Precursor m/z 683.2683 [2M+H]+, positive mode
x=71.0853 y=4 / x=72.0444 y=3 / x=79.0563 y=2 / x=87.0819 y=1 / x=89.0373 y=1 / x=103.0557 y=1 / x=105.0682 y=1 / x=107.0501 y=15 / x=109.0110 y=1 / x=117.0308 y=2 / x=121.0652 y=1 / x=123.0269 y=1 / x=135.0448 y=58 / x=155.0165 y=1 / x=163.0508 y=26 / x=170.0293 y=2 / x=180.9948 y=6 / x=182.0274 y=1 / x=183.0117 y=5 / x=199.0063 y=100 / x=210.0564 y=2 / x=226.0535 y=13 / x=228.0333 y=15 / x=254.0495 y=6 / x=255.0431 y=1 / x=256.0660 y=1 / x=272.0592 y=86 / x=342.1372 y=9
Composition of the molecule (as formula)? C16H23NO5S. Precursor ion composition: C32H47N2O10S2+. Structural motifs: carboxylic acid; sulfonamide; benzene ring. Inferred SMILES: CCC(C)(C)OC1CN(S(=O)(=O)c2cccc(CC(=O)O)c2)C1. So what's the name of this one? 2-[3-({3-[(2-methylbutan-2-yl)oxy]azetidin-1-yl}sulfonyl)phenyl]acetic acid. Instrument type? Bruker timsTOF Pro 2. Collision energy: 60 eV. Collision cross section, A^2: 252.1.
